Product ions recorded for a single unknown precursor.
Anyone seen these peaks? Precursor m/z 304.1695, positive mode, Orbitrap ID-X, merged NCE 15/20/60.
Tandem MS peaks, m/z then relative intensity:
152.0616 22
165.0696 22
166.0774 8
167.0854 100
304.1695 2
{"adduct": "[M+H]+", "formula": "C21H21NO", "smiles": "COc1ccccc1CNC(c1ccccc1)c1ccccc1"}
